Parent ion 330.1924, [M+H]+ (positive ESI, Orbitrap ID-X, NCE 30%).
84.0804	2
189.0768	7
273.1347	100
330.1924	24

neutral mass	329.1852
candidate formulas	C17H23N5O2 (-0.2 ppm), C9H25ClFN9O (-1.0 ppm), C14H27ClF3N3 (+1.7 ppm), C12H26F3N5S (-3.0 ppm), C11H29Cl2N7 (-3.1 ppm); 13 CHNOPSFCl formulas within 5 ppm
formula	C17H23N5O2
fragments	273.1347 C14H17N4O2+; 189.0768 C9H9N4O+
class	Diazinanes / Piperazines
name	2-(4-methylpiperazin-1-yl)-6-(tetrahydrofuran-2-ylmethyl)pyrido[4,3-d]pyrimidin-5(6H)-one
smiles	CN1CCN(c2ncc3c(=O)n(CC4CCCO4)ccc3n2)CC1
